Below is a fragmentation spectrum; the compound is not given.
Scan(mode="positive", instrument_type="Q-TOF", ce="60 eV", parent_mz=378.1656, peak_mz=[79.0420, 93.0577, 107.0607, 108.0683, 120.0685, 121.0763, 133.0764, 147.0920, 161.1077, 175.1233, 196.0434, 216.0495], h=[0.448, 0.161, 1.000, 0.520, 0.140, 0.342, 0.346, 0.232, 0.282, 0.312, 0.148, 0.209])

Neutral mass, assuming [M+H]+: 378.1656 - 1.0073 = 377.1583 Da.
Candidates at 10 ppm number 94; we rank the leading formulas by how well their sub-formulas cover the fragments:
C12H24FN9S2 +0.8 ppm, 100%
C14H19F4N7O -1.1 ppm, 100%
C17H18F3N7 +2.0 ppm, 100%
Rather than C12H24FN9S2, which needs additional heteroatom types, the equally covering C17H18F3N7 is selected (+2.0 ppm, RDBE 11).
Interpreting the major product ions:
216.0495 C7H5F3N5+, loss of C10H14N2
196.0434 C7H4F2N5+, loss of C10H15FN2
175.1233 C11H15N2+, loss of C6H4F3N5
161.1077 C10H13N2+, loss of C7H6F3N5
147.0920 C9H11N2+, loss of C8H8F3N5
133.0764 C8H9N2+, loss of C9H10F3N5
121.0763 C7H9N2+, loss of C10H10F3N5
107.0607 C6H7N2+, loss of C11H12F3N5
Bond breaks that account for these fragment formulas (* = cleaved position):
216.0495 *CNc1nc(C(F)(F)F)nc2[nH]cnc12
175.1233 *CC1CCN(c2ccncc2)CC1
161.1077 *C1CCN(c2ccncc2)CC1
147.0920 *CCN(CC*)c1ccncc1
These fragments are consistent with N-{[1-(pyridin-4-yl)piperidin-4-yl]methyl}-2-(trifluoromethyl)-9H-purin-6-amine, C17H18F3N7 (FC(F)(F)c1nc(NCC2CCN(c3ccncc3)CC2)c2nc[nH]c2n1).
